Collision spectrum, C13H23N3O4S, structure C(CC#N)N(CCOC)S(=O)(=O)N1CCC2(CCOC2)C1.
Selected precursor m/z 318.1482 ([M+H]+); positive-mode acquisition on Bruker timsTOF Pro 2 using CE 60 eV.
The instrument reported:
97.0651=100
77.0396=27
96.0816=27
69.0704=26
88.0764=20
79.0553=17
86.0599=15
81.0577=14
CCS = 166.8
